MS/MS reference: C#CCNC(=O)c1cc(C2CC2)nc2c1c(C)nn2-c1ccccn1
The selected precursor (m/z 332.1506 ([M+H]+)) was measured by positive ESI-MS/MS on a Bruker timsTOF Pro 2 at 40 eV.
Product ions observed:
Tall, 30-100%	249.114	250.121	276.125	306.134	332.151
Medium, 5-30%	78.034	208.087	209.092	210.101	234.096	235.098	248.106	260.106	261.114	275.128	287.130	294.135	304.120	304.155	305.142
